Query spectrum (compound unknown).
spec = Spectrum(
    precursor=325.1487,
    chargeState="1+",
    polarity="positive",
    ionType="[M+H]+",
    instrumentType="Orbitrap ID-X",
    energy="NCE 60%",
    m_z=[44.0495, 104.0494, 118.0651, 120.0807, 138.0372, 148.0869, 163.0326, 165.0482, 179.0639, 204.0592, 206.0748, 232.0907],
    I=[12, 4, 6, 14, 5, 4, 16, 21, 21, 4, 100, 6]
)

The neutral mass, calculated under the [M+H]+ assumption, is 325.1487 - 1.0073 = 324.1414 Da.
At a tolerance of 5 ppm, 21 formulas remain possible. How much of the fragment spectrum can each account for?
C18H20N4S +1.7 ppm, 100%
C15H21FN4OS -1.8 ppm, 100%
C10H16N10O3 +2.3 ppm, 98%
Tied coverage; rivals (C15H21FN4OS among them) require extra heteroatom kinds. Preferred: C18H20N4S, +1.7 ppm, RDBE 11.
Diagnostic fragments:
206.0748 C10H12N3S+, loss of C8H9N
165.0482 C8H9N2S+, loss of C10H12N2
163.0326 C8H7N2S+, loss of C10H14N2
120.0807 C8H10N+, loss of C10H11N3S
44.0495 C2H6N+, loss of C16H15N3S
Which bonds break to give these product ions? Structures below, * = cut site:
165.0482 *c1ncnc2sc(C)c(C)c12
163.0326 *c1ncnc2sc(C)c(C)c12
It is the C18H20N4S compound drawn as Cc1sc2ncnc(N3CCN(c4ccccc4)CC3)c2c1C.
